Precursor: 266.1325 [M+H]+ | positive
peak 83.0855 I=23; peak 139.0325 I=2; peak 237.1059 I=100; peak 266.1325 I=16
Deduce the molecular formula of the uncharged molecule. C13H19N3OS. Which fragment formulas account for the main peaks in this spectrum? 237.1059 C12H17N2OS+; 83.0855 C6H11+. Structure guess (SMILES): C1CCCC1(C)C(=O)Nc1nc2c(s1)CNCC2. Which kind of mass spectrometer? Orbitrap ID-X. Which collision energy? NCE 20.
